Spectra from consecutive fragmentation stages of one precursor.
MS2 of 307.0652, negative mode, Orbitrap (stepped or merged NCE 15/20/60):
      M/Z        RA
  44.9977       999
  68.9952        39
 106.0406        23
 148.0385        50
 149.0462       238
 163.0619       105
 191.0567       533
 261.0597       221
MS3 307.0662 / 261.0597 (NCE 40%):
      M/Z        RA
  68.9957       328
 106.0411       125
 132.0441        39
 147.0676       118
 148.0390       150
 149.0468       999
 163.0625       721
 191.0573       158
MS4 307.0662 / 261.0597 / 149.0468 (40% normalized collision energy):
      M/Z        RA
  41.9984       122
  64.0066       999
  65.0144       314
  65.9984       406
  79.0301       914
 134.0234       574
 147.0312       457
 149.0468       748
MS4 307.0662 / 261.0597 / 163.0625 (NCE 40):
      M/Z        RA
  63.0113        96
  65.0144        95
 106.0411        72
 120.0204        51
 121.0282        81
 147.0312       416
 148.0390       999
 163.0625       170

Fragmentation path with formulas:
C10H10F3N4O4-, minus CH2O2 gives C9H8F3N4O2-, minus C3H3F3O gives C6H5N4O-
C10H10F3N4O4-, minus CH2O2 gives C9H8F3N4O2-, minus C2HF3O gives C7H7N4O-
{"adduct": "[M+HCOO]-", "formula": "C9H9F3N4O2", "name": "1-methyl-5-(3,3,3-trifluoro-2-hydroxypropyl)-1H,4H,5H-pyrazolo[3,4-d]pyrimidin-4-one", "smiles": "Cn1ncc2c(=O)n(CC(O)C(F)(F)F)cnc21"}
